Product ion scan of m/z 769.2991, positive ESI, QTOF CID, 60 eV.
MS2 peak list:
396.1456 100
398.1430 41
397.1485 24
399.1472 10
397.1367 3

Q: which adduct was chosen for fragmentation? [2M+Na]+. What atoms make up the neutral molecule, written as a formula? C20H24ClN3O2. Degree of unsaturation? 10.
